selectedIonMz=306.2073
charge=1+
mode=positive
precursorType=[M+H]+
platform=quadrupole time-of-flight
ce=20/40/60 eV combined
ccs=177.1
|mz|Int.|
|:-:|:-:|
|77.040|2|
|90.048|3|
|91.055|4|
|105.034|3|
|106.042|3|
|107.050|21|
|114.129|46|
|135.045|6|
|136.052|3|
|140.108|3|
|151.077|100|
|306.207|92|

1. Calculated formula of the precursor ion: C18H28NO3+
2. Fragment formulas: 151.077 C9H11O2+, 114.129 C7H16N+, 107.050 C7H7O+
3. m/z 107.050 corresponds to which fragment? C7H7O+
4. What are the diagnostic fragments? 107.050 = hydroxybenzyl; 91.055 = benzyl/tropylium; 77.040 = phenyl
5. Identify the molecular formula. C18H27NO3
6. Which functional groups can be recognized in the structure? amide, methoxy, benzene ring, long alkyl chain
7. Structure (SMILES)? COc1ccc(CCC(=O)N2CCCCCCC2)cc1OC
8. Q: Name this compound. 1-(azocan-1-yl)-3-(3,4-dimethoxyphenyl)propan-1-one
